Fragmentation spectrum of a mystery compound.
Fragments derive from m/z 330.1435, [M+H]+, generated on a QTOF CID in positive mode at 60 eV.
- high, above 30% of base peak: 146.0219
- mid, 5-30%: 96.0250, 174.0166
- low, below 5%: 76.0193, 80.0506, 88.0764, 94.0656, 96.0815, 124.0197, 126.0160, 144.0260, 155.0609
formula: C15H18F3N3O2
groups: amide, tertiary amine, pyridine, piperidine, morpholine, trifluoromethyl
name: 3-{4-methyl-octahydro-2H-pyrido[4,3-b][1,4]oxazine-6-carbonyl}-2-(trifluoromethyl)pyridine
smiles: CN1CCOC2CCN(C(=O)c3cccnc3C(F)(F)F)CC21
